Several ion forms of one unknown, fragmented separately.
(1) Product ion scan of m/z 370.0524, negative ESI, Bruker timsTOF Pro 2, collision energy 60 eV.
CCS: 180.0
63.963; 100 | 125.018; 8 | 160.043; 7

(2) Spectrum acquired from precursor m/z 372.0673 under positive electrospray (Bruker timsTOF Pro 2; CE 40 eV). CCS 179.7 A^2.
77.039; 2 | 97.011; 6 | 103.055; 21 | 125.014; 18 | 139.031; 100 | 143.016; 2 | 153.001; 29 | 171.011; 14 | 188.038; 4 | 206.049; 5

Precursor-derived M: 371.0597 from 370.0524 as [M-H]-; 371.0600 from 372.0673 as [M+H]+.
{"formula": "C16H18ClNO5S", "fragments": "from the [M+H]+ precursor, 171.011 C7H7O3S+; 153.001 C7H5O2S+; 139.031 C8H8Cl+; 125.014 C7H6Cl+; 103.055 C8H7+", "smiles": "C(CC(=O)N1CC2(C1)C(C(=O)O)CCS2(=O)=O)c1ccccc1Cl"}
